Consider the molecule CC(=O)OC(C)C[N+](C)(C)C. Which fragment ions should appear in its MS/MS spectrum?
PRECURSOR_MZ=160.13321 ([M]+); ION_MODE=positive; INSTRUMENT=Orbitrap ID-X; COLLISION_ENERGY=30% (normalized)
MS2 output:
43.01777[76] (C2H3O+)
60.08064[4] (C3H10N+)
101.05950[100] (C5H9O2+)
160.13325[3] (C8H18NO2+)
